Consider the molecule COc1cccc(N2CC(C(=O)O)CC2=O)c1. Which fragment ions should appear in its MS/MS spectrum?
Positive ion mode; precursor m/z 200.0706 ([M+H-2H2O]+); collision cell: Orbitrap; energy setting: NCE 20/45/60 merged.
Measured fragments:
200.0708 100
172.0756 47
144.0804 36
143.0725 24
115.0537 9
95.0486 6
128.0490 5
145.0644 5
105.0331 4
103.0538 4
91.0538 4
142.0650 3
